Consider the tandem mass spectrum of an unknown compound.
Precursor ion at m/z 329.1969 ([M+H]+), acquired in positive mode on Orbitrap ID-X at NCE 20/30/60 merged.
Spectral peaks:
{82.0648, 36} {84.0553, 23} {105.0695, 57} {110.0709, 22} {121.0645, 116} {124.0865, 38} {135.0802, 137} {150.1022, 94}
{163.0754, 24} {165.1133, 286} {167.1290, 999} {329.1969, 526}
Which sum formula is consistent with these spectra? C18H24N4O2
Which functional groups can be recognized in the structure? amide; methoxy; benzene ring; piperidine
State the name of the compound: 3-(3-METHOXYPHENYL)-1-[4-(5-METHYL-4H-1,2,4-TRIAZOL-3-YL)PIPERIDIN-1-YL]PROPAN-1-ONE
Any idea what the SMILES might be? c1(C2CCN(C(=O)CCc3cccc(OC)c3)CC2)n[nH]c(C)n1
